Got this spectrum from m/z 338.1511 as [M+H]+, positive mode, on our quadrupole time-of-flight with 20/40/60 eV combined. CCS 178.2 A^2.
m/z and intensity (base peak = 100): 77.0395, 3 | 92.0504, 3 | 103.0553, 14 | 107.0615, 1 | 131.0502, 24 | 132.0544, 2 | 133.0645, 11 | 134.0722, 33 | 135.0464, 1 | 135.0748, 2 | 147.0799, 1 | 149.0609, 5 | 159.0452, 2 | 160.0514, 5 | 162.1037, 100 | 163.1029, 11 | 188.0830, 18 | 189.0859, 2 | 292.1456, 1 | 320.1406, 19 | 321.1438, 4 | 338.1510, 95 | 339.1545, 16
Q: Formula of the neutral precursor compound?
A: C19H19N3O3
Q: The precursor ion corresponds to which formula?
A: C19H20N3O3+
Q: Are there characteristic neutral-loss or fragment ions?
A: 77.0395 = phenyl
Q: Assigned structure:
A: OC(=O)c1ccccc1CCC(=O)Nc1nc2ccccc2n1CC
